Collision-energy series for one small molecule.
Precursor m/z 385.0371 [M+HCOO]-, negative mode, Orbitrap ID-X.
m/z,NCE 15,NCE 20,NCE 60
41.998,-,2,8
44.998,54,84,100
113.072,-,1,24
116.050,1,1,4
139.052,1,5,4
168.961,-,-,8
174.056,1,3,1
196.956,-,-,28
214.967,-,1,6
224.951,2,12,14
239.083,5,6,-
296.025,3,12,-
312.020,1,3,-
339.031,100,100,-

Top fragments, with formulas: 339.031 C15H13Cl2N2O3-; 296.025 C14H12Cl2NO2-; 224.951 C10H3Cl2O2-; 196.956 C9H3Cl2O-; 113.072 C5H9N2O-. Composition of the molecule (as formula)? C15H14Cl2N2O3. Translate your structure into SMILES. c12ccc(Cl)c(Cl)c1occ2CC(=O)N1CCCC1C(N)=O.
